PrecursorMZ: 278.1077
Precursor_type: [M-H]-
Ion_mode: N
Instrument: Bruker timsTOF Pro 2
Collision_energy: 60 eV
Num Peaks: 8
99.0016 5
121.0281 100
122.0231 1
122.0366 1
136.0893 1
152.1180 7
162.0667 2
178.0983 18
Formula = C12H17N5OS
Name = 3-[5-(2,2-dimethylpropyl)-1H-pyrazol-3-yl]-1-(1,3-thiazol-2-yl)urea
Smiles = CC(C)(C)Cc1cc(NC(=O)Nc2nccs2)n[nH]1
